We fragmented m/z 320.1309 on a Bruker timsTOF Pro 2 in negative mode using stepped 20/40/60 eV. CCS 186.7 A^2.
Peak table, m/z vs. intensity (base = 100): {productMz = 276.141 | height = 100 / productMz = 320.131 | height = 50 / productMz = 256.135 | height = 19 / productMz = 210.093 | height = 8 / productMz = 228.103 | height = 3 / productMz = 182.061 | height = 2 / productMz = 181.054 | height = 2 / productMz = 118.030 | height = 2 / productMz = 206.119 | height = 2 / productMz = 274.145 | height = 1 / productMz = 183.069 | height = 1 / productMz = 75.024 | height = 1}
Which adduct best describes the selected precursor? [M-H]-. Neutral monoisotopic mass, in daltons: 321.1376. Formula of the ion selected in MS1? C17H19FNO4-. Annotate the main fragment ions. 276.141 C16H19FNO2-, 256.135 C16H18NO2-, 228.103 C14H14NO2-, 210.093 C14H12NO-. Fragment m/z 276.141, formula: C16H19FNO2-. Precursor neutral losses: CO2 (carbon dioxide) to 276.141. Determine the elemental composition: C17H20FNO4. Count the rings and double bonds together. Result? 8. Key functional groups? carboxylic acid, amide, benzene ring, piperidine, pyrrolidine, aryl fluoride. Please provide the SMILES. CCOC1CC2CCC(C1)N2C(=O)c1ccc(C(=O)O)cc1F.
